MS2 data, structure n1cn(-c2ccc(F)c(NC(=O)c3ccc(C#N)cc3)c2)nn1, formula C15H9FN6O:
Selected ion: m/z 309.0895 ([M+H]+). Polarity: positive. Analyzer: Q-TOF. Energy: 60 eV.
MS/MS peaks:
74.0150   0.03
75.0229   0.15 "C6H3+"
76.0194   0.04
78.0336   0.02
102.0342   1.00 "C7H4N+"
105.0454   0.10
108.0248   0.03 "C6H3FN+"
130.0289   0.14 "C8H4NO+"
130.0403   0.13 "C7H4N3+"
132.0553   0.02
